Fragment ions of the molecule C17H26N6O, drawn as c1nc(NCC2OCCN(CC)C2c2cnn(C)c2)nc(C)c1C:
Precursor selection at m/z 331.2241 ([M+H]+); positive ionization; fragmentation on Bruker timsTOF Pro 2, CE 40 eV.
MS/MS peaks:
72.0818 (int. 10) <C4H10N+>
94.0660 (int. 3) <C6H8N+>
95.0611 (int. 5) <C5H7N2+>
107.0609 (int. 4) <C6H7N2+>
109.0767 (int. 10) <C6H9N2+>
125.0715 (int. 17) <C6H9N2O+>
136.0875 (int. 100) <C7H10N3+>
196.1449 (int. 6) <C10H18N3O+>
